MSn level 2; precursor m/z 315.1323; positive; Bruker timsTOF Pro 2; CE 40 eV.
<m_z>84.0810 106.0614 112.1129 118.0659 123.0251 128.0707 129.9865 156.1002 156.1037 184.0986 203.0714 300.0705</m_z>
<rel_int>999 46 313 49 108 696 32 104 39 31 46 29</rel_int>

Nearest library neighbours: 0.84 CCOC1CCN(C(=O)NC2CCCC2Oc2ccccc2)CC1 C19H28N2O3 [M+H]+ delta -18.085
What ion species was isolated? [M+Na]+
Molecular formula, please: C15H20N2O4
Can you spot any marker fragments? 84.0810 = tetrahydropyridinium (piperidine type)
Proposed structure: CCOC(=O)C1CCCN(C(=O)c2cc(C3CC3)on2)C1
